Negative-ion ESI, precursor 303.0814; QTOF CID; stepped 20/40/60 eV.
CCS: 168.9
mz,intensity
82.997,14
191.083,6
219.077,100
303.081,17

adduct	[M-H]-
precursor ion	C15H15N2O3S-
formula	C15H16N2O3S
rdbe	9
name	N-[(3-methoxyphenyl)methyl]-2-[(thiophen-2-yl)formamido]acetamide
smiles	C(=O)(CNC(=O)c1cccs1)NCc1cccc(OC)c1
